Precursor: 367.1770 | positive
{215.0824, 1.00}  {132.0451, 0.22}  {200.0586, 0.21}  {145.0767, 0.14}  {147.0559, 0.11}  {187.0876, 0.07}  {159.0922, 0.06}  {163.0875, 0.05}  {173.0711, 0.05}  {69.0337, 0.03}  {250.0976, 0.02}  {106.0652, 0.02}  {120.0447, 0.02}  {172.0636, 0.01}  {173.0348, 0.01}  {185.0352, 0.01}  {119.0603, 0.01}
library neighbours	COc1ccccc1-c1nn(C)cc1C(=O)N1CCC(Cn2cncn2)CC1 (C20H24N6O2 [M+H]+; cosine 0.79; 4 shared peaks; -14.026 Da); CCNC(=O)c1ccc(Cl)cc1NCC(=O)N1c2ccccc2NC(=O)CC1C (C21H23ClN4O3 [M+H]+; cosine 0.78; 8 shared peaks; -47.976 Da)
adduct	[M+H]+
candidate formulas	C13H22N10OS (-0.4 ppm), C20H22N4O3 (+1.5 ppm), C16H18N10O (+8.8 ppm); 66 CHNOPSFCl formulas within 10 ppm
formula	C20H22N4O3
smiles	CNC(=O)c1ccccc1NCC(=O)N1c2ccccc2NC(=O)CC1C
name	N-methyl-2-{[2-(2-methyl-4-oxo-2,3,4,5-tetrahydro-1H-1,5-benzodiazepin-1-yl)-2-oxoethyl]amino}benzamide
instrument	Bruker timsTOF Pro 2
collision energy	40 eV
ccs	186.1
